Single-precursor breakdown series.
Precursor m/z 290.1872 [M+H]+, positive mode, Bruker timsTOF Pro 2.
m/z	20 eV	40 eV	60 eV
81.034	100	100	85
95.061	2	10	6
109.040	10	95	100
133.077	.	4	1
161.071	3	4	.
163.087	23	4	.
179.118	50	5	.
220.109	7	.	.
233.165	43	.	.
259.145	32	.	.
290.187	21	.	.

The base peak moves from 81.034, C5H5O+, at the lowest energy to 109.040, C5H5N2O+, at the highest.
{"formula": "C16H23N3O2", "smiles": "CCC(CC)n1nc(C(=O)N(C)Cc2ccoc2)cc1C"}
